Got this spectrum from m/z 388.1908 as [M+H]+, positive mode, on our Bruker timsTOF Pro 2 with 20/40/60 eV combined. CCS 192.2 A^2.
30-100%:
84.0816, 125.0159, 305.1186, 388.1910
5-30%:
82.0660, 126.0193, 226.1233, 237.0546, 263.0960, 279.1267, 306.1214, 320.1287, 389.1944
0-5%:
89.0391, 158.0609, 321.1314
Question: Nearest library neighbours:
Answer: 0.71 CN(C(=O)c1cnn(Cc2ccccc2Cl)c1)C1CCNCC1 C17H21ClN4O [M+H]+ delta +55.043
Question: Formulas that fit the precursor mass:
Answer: C20H26ClN5O (+2.4 ppm), C11H30N7O4PS (+4.6 ppm), C17H32ClF2NO2S (+6.4 ppm), C19H31FNO2PS (+9.8 ppm); 77 CHNOPSFCl formulas within 10 ppm
Question: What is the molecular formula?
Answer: C20H26ClN5O
Question: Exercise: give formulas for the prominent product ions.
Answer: 305.1186 C15H18ClN4O+, 125.0159 C7H6Cl+, 84.0816 C5H10N+
Question: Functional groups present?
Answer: amide, secondary amine, benzene ring, piperidine, aryl chloride
Question: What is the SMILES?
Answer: O=C(c1cn(C2CCNCC2)nn1)N(Cc1ccccc1Cl)C1CCCC1
